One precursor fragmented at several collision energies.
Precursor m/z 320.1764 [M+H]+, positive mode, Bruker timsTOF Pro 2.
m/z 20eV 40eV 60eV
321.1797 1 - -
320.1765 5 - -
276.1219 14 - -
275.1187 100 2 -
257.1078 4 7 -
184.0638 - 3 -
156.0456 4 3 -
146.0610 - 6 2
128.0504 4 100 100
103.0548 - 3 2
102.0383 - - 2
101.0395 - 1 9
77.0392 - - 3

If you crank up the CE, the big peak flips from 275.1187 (C18H15N2O+) to 128.0504 (C9H6N+).
fragments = 275.1187 C18H15N2O+, 128.0504 C9H6N+
formula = C20H21N3O
smiles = CN(C)C(CNC(=O)c1nccc2ccccc12)c1ccccc1
name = N-[2-(dimethylamino)-2-phenylethyl]isoquinoline-1-carboxamide
